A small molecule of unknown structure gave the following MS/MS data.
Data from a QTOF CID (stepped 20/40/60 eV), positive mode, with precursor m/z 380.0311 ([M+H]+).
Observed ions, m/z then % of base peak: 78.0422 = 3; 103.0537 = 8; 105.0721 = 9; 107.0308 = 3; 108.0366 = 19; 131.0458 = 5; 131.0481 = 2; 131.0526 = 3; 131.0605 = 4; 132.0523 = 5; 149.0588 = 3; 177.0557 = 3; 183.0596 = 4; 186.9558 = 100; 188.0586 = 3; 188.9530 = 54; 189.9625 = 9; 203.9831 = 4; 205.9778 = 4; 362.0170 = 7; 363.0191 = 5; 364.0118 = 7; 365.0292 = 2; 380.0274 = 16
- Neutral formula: C17H15BrFNO3
- Top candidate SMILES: O=C(CCc1ccc(C(=O)O)cc1)NCc1cc(Br)ccc1F
